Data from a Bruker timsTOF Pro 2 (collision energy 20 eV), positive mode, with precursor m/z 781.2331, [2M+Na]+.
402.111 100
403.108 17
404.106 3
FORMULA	C18H17N7OS
